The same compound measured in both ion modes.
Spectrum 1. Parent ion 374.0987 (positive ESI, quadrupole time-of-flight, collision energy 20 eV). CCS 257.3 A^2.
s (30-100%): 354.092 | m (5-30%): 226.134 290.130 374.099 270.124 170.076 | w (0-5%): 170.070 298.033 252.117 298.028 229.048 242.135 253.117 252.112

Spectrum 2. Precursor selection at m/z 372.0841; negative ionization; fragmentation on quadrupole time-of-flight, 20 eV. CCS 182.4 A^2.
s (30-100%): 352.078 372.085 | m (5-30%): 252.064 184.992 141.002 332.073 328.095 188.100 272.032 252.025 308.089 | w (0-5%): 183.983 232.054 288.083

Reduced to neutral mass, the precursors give 373.0914 from 374.0987 as [M+H]+; 373.0914 from 372.0841 as [M-H]-.
formula: C15H17F2N3O4S
fragments: from the [M-H]- precursor, 352.078 C15H15FN3O4S-; 332.073 C15H14N3O4S-; 252.064 C8H12F2N3O2S-; 184.992 C7H5O4S-; 141.002 C6H5O2S-
smiles: CC(C)Cn1cc(NS(=O)(=O)c2cccc(C(=O)O)c2)c(C(F)F)n1
